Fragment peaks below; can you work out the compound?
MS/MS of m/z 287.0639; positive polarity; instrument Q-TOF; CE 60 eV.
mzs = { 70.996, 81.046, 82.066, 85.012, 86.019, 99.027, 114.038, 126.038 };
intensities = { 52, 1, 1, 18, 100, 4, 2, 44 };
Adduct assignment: [M+H]+. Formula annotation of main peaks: 126.038 C6H8NS+. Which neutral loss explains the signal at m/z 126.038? C4H7N3O2S. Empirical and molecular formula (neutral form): C10H14N4O2S2. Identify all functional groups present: sulfonamide, pyrazole, thiazole. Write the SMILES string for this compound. Cc1nc(CNS(=O)(=O)c2cnn(C)c2)sc1C.
